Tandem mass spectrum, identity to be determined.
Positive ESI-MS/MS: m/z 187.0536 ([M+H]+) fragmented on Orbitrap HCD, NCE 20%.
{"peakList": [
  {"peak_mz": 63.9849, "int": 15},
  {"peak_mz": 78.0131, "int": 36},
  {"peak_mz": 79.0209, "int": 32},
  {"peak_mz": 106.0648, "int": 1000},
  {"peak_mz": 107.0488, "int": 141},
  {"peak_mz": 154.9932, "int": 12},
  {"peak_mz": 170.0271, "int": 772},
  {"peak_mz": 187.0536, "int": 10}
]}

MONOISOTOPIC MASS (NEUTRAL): 186.0463
What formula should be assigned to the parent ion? C7H11N2O2S+
Top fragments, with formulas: 170.0271 C7H8NO2S+, 106.0648 C7H8N+
What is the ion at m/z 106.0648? C7H8N+
Which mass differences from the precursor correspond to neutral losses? H3N (ammonia) to 170.0271
Q: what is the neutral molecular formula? C7H10N2O2S
Rings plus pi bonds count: 4
Class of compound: Benzenoids > Benzene and substituted derivatives > Benzenesulfonamides
What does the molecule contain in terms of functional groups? primary amine; sulfonamide; benzene ring
Chemical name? mafenide
Suggested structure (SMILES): NCc1ccc(S(N)(=O)=O)cc1
